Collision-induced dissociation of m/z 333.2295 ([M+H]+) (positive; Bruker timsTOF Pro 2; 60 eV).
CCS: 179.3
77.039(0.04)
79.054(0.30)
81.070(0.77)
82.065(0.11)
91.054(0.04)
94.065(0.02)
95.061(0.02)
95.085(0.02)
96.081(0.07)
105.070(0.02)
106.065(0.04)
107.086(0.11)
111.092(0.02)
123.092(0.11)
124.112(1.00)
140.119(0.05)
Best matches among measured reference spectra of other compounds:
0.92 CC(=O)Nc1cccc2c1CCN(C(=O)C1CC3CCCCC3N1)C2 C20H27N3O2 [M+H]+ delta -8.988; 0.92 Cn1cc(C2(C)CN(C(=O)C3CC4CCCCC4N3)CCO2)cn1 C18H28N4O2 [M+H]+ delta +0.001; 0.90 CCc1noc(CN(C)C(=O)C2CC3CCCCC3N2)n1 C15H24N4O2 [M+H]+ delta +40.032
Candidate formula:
C18H28N4O2
Translate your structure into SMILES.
C1C(C(=O)N2CCCC(Cc3noc(C)n3)C2)NC2CCCCC12
